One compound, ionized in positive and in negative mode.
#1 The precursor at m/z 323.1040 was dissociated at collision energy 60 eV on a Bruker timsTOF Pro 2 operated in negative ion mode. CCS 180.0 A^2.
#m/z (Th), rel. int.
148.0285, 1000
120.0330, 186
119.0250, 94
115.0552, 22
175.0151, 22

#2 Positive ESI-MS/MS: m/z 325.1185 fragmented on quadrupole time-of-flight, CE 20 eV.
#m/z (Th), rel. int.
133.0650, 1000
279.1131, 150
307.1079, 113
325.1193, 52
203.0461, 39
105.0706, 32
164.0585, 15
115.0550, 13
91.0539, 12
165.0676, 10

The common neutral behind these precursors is 324.1113 from 323.1040 as [M-H]-, 324.1112 from 325.1185 as [M+H]+.
1. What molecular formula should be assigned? C18H16N2O4
2. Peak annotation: from the [M+H]+ precursor, 307.1079 C18H15N2O3+, 279.1131 C17H15N2O2+, 203.0461 C10H7N2O3+, 133.0650 C9H9O+, 105.0706 C8H9+
3. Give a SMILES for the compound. Cn1c(=O)oc2cc(NC(=O)C3OCCc4ccccc43)ccc21
4. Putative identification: N-(3-methyl-2-oxo-2,3-dihydro-1,3-benzoxazol-6-yl)-3,4-dihydro-1H-2-benzopyran-1-carboxamide
